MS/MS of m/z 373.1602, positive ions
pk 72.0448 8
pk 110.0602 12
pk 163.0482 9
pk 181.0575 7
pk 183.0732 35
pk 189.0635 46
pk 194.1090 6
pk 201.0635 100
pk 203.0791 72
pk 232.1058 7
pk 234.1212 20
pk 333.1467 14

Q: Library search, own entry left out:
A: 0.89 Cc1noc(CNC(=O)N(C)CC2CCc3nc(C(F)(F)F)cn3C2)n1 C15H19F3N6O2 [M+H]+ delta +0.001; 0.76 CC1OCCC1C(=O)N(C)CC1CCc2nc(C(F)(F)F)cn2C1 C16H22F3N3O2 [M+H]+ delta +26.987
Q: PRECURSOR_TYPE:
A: [M+H]+
Q: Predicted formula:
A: C15H19F3N6O2
Q: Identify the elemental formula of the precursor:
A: C15H20F3N6O2+
Q: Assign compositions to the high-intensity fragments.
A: 234.1212 C10H15F3N3+; 203.0791 C9H10F3N2+; 201.0635 C9H8F3N2+; 189.0635 C8H8F3N2+; 183.0732 C9H9F2N2+
Q: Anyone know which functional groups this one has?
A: urea; imidazole; trifluoromethyl
Q: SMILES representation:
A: C1C(CN(C)C(=O)NCc2noc(C)n2)CCc2nc(C(F)(F)F)cn21
Q: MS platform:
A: Bruker timsTOF Pro 2
Q: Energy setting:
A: 40 eV
Q: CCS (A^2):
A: 173.4
